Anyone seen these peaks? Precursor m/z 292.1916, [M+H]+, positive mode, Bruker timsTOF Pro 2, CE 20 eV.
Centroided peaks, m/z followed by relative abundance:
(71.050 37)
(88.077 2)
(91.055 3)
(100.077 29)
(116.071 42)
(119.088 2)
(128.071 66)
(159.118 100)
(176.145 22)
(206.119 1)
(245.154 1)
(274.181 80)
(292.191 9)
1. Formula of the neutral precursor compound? C17H25NO3
2. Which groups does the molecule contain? amide, alcohol, benzene ring
3. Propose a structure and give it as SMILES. CC(O)C(C)(CNC(=O)C1CCCO1)Cc1ccccc1
